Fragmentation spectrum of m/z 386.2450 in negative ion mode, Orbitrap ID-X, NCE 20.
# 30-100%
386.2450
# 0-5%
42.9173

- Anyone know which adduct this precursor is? [M-H]-
- Which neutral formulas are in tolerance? C22H33N3O3 (+0.2 ppm), C19H34FN3O4 (-2.7 ppm), C16H34N7O2P (+2.9 ppm), C15H30FN9O2 (+4.2 ppm); 18 CHNOPSFCl formulas within 5 ppm
- Give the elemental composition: C22H33N3O3
